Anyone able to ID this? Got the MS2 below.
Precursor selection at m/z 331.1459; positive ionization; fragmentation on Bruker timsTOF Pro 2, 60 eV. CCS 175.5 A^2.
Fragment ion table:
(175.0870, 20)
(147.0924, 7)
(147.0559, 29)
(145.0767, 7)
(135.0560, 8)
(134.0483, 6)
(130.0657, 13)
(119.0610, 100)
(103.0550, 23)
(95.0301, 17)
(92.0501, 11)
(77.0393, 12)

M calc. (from [M+H]+): 331.1459 - 1.0073 = 330.1386 Da
58 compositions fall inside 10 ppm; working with C18H19FN2O3 (+2.0 ppm; RDBE 10).
Product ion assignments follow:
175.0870 C10H11N2O+, loss of C8H9FO2
147.0559 C8H7N2O+, loss of C10H13FO2
95.0301 C6H4F+, loss of C12H16N2O3
Cleaved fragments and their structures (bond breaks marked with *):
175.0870 *Cn1c(=O)n(CC)c2ccccc21
95.0301 *c1ccc(F)cc1
The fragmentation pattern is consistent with CCn1c(=O)n(CC(O)COc2ccc(F)cc2)c2ccccc21, formula C18H19FN2O3.
